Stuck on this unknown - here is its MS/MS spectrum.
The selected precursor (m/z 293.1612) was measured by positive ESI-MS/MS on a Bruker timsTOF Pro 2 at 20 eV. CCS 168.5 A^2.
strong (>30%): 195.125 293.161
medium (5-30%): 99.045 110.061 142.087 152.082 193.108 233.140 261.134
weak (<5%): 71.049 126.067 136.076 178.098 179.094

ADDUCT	[M+H]+
NEUTRAL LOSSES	CH4O (methanol) to 261.134
FORMULA	C14H20N4O3
SMILES	COC1CC1C(=O)N1CCN(c2nccn(C)c2=O)CC1
